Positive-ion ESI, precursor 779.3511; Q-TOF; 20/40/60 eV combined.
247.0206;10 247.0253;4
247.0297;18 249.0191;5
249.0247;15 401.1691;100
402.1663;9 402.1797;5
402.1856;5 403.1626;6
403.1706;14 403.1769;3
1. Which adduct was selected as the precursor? [2M+Na]+
2. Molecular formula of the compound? C19H27ClN4O2
3. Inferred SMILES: O=C(NCCNC(=O)N1CCC(CN2CCCC2)C1)c1ccc(Cl)cc1
